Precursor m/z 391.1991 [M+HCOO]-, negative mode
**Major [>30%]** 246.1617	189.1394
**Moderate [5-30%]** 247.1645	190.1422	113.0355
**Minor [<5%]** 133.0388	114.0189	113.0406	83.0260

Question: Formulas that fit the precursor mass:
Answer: C10H28ClFN8O2 (+0.3 ppm), C18H26N4O3 (+1.2 ppm), C18H26F4N2 (-6.7 ppm), C14H22N10O (+8.9 ppm); 28 CHNOPSFCl formulas within 10 ppm
Question: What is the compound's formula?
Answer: C18H26N4O3
Question: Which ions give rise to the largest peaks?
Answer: 246.1617 C14H20N3O-, 189.1394 C12H17N2-, 113.0355 C4H5N2O2-
Question: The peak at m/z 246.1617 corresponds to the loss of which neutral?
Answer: C5H7NO4
Question: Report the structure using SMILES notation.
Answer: c1(N2CCCCCC2)cccc(NC(=O)CNC(=O)CNC(C)=O)c1
Question: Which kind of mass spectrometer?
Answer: Bruker timsTOF Pro 2
Question: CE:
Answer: 60 eV
Question: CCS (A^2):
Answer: 199.2
